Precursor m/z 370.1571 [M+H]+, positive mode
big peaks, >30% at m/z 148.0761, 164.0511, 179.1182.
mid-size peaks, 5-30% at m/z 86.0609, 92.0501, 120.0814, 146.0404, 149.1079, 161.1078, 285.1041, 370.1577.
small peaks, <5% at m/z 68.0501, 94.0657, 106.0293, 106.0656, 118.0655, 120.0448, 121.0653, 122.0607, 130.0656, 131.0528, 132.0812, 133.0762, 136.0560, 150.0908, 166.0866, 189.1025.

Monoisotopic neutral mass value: 369.1489. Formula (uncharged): C20H20FN3O3. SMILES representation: CN(C(=O)C1CC(=O)Nc2cc(F)ccc21)C1CCOC1c1cccnc1. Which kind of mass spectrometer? Bruker timsTOF Pro 2. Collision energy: 40 eV. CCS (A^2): 181.1.
